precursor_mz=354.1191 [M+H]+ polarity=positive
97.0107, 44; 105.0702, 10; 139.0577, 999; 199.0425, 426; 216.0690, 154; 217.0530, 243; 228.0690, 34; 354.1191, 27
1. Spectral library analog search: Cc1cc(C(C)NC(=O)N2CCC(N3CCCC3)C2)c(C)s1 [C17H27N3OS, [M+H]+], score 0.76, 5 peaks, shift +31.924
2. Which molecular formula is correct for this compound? C17H23NO3S2
3. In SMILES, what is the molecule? COc1cc(C)c(C)cc1S(=O)(=O)NCC(C)(C)c1ccsc1
4. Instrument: Orbitrap ID-X
5. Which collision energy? NCE 15%
